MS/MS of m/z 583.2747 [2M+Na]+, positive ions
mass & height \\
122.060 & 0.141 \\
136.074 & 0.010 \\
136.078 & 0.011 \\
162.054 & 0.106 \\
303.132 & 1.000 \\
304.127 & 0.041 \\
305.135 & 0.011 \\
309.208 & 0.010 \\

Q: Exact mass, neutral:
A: 280.1423
Q: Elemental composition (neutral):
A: C14H20N2O4
Q: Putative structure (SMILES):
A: Cc1ccc(C(=O)N(CC(=O)O)C2CCOCC2)n1C
Q: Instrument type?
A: Bruker timsTOF Pro 2
Q: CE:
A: 20/40/60 eV combined
Q: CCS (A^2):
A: 243.2
